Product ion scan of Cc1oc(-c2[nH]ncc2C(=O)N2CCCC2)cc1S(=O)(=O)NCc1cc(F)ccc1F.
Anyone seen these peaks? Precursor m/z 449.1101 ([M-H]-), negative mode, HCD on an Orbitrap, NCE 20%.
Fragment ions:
- 5-30%: 64.970 203.993 206.008 242.093
- >30%: 244.108 449.110
